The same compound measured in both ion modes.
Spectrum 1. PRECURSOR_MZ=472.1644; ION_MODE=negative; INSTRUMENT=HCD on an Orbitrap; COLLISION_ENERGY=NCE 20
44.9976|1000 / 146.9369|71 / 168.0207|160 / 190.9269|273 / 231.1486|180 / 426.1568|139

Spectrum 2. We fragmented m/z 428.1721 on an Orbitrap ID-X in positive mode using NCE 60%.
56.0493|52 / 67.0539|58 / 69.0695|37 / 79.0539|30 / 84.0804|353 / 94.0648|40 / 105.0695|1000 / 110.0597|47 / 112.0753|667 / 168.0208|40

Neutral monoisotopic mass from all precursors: 427.1662 from 472.1644 as [M+HCOO]-, 427.1648 from 428.1721 as [M+H]+.
Best-fit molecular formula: C23H26ClN3O3
Dominant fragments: from the [M+H]+ precursor, 112.0753 C6H10NO+, 105.0695 C8H9+, 84.0804 C5H10N+, 67.0539 C5H7+, 56.0493 C3H6N+
Which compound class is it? Organoheterocyclic compounds > Benzoxazines
Title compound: 1-(6-CHLORO-3,4-DIHYDRO-2H-1,4-BENZOXAZINE-4-CARBONYL)-N-(1-PHENYLETHYL)PIPERIDINE-4-CARBOXAMIDE
What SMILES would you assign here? CC(NC(=O)C1CCN(C(=O)N2CCOc3ccc(Cl)cc32)CC1)c1ccccc1
